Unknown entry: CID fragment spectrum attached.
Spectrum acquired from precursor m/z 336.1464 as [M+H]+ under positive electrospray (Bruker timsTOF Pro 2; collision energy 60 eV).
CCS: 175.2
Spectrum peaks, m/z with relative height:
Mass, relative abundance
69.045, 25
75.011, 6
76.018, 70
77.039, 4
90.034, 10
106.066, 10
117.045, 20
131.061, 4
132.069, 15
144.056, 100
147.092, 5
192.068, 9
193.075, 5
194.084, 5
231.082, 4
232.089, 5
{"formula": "C18H17N5O2", "smiles": "CNC(=O)c1cccc(NC(=O)c2cc(-n3cccn3)ccn2)c1C"}
